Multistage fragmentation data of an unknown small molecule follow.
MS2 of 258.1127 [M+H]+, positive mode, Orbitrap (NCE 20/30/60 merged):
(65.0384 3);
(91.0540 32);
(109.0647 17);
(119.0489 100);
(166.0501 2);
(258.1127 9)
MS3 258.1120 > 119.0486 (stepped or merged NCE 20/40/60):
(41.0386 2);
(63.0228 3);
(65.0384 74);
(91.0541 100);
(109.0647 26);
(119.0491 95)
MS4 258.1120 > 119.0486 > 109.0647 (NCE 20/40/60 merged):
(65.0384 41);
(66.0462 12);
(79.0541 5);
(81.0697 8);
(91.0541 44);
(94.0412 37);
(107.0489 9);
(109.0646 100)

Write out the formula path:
C15H16NO3+ -(C7H9NO2)-> C8H7O+
Question: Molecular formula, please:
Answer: C15H15NO3
Question: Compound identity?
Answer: tolmetin
Question: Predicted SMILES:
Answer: Cc1ccc(C(=O)c2ccc(CC(=O)O)n2C)cc1
